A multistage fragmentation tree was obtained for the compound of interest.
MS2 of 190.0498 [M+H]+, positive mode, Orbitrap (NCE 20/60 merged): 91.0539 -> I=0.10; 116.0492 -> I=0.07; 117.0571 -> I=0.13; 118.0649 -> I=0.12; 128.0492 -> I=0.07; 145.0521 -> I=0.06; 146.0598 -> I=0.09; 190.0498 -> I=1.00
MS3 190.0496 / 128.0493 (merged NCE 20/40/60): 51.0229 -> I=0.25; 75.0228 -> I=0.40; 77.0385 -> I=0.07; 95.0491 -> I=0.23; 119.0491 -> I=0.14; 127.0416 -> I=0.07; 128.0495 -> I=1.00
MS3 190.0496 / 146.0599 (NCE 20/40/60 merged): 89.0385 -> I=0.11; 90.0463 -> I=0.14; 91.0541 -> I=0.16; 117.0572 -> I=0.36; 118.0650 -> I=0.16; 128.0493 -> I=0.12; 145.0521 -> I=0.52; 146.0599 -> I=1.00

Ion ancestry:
C10H8NO3+, minus CH2O3 gives C9H6N+
C10H8NO3+, minus CO2 gives C9H8NO+
FORMULA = C10H7NO3
CLASS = Quinoline carboxylic acids
SMILES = O=C(O)c1ccc(O)c2ncccc12
